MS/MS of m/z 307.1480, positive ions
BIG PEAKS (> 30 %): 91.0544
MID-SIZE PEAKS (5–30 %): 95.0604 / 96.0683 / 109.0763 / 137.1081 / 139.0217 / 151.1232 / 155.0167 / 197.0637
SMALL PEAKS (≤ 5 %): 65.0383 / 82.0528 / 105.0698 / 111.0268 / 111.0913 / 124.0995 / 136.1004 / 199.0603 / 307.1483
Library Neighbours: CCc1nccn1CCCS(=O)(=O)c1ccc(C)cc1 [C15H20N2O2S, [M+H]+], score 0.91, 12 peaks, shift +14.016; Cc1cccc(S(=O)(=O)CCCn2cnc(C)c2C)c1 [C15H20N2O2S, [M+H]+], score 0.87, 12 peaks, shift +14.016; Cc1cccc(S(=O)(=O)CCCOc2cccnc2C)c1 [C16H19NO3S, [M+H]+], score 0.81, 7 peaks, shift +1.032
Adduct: [M+H]+
Formula: C16H22N2O2S
Precursor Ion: C16H23N2O2S+
Fragments: 197.0637 C10H13O2S+; 155.0167 C7H7O2S+; 151.1232 C9H15N2+; 139.0217 C7H7OS+; 137.1081 C8H13N2+; 109.0763 C6H9N2+; 95.0604 C5H7N2+; 91.0544 C7H7+
Groups: sulfone; benzene ring; imidazole
Smiles: Cc1cccc(S(=O)(=O)CCCn2ccnc2C(C)C)c1
Instrument: Bruker timsTOF Pro 2
Collision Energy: 40 eV
Ccs: 171.3
